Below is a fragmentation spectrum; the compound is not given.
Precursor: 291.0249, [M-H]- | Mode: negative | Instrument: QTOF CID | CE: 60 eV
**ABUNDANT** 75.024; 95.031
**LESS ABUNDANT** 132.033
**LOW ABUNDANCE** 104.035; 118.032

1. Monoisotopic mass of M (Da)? 292.0318
2. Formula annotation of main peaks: 132.033 C7H4N2O-; 95.031 C6H4F-; 75.024 C6H3-
3. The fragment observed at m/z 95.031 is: C6H4F-
4. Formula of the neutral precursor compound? C13H9FN2O3S
5. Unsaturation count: 10
6. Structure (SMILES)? O=S(=O)(Nc1noc2ccccc12)c1ccccc1F
